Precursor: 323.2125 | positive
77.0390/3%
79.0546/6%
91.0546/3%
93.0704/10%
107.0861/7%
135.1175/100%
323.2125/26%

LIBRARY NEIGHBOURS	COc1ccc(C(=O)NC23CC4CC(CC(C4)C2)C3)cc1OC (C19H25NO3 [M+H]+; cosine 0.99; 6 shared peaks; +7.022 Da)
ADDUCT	[M+H]+
CANDIDATE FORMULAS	C18H27FN2O2 (-1.3 ppm), C21H26N2O (+2.2 ppm), C11H27FN8S (-3.5 ppm), C10H26N8O4 (-7.7 ppm); 17 CHNOPSFCl formulas within 10 ppm
FORMULA	C21H26N2O
DIAGNOSTIC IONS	77.0390 = phenyl
SMILES	C12CC3CC(C1)CC(NC(=O)CCn1ccc4ccccc41)(C3)C2
INSTRUMENT	Bruker timsTOF Pro 2
COLLISION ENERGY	stepped 20/40/60 eV
CCS	185.2
